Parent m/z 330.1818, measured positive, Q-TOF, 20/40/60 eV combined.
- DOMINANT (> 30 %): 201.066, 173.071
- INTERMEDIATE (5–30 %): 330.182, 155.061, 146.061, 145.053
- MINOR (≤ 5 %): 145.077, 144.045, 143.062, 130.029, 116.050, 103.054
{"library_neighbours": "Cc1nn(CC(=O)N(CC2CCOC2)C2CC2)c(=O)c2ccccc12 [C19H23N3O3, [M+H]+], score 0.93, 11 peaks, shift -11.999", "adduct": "[M+H]+", "neutral_mass": "329.1739", "formula": "C18H23N3O3", "groups": "amide, benzene ring", "smiles": "CCN(CC1CCOC1)C(=O)Cn1nc(C)c2ccccc2c1=O"}
